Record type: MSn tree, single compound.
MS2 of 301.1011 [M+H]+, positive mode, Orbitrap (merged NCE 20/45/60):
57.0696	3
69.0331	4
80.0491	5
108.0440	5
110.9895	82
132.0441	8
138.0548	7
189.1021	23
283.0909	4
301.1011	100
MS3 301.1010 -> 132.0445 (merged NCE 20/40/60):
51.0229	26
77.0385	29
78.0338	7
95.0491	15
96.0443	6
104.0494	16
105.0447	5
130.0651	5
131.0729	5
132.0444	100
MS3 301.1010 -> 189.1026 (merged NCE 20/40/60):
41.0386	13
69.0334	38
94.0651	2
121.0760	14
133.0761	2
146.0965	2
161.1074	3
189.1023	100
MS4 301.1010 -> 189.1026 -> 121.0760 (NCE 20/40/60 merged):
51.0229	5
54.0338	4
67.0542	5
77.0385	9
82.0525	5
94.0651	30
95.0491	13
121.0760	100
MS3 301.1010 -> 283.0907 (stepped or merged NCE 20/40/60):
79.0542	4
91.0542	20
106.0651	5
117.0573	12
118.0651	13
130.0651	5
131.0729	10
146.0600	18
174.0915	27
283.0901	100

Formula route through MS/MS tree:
C16H17N2O2S+ -(C8H11NOS)-> C8H6NO+
C16H17N2O2S+ -(C5H4OS)-> C11H13N2O+ -(C4H4O)-> C7H9N2+
C16H17N2O2S+ -(H2O)-> C16H15N2OS+
FORMULA	C16H16N2O2S
SMILES	Cc1cc(NC(=O)c2ccsc2)ccc1N1CCCC1=O
